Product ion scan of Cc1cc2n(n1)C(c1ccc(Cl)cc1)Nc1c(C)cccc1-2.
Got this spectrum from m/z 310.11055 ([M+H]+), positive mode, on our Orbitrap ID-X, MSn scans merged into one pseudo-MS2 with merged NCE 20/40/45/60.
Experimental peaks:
m=310.11067 i=100 C18H17ClN3+ | m=198.10249 i=69 C12H12N3+ | m=125.01513 i=24 C7H6Cl+ | m=184.08689 i=18 C11H10N3+ | m=171.09166 i=15 C11H11N2+ | m=183.07908 i=11 C11H9N3+ | m=154.06497 i=11 C11H8N+ | m=185.09473 i=10 C11H11N3+ | m=89.03846 i=7 C7H5+ | m=155.06020 i=6 C10H7N2+ | m=130.06503 i=5 | m=293.08339 i=4 C18H14ClN2+
